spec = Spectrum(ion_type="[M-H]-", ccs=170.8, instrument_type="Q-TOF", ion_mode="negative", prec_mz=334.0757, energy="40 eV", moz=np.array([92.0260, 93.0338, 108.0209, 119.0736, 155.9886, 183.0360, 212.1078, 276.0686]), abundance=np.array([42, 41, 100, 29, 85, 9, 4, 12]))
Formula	C16H17NO5S
Smiles	Cc1ccc(NS(=O)(=O)c2ccc(OCC(=O)O)cc2)cc1C
